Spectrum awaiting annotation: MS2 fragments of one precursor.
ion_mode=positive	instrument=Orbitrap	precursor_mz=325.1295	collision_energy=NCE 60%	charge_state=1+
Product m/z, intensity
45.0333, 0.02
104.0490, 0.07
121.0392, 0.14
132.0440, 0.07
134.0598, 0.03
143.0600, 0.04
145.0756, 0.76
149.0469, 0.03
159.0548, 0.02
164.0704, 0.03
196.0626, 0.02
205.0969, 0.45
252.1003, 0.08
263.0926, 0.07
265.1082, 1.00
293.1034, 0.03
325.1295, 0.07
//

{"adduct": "[M+H]+", "formula": "C17H16N4O3", "groups": "amide; methoxy; benzene ring; pyridine; pyrimidine", "smiles": "COCC(=O)Nc1ccc(-n2c(C)nc3ncccc3c2=O)cc1"}
